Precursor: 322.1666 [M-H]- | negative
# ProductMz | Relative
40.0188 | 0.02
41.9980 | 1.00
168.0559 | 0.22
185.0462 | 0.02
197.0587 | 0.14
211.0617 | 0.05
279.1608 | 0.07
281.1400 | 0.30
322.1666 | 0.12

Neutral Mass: 323.1746
Candidate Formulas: C18H21N5O (-2.3 ppm), C10H23ClFN9 (-3.2 ppm), C15H30FNOS2 (-4.4 ppm); 11 CHNOPSFCl formulas within 5 ppm
Formula: C18H21N5O
Precursor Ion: C18H20N5O-
Neutral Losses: C2H3N (acetonitrile) to 281.1400
Smiles: Cc1nnc(-c2nnc(NCC3CCCCC3)c3ccccc23)o1
Name: N-(CYCLOHEXYLMETHYL)-4-(5-METHYL-1,3,4-OXADIAZOL-2-YL)PHTHALAZIN-1-AMINE
Instrument: Orbitrap ID-X
Collision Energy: 45% (normalized)
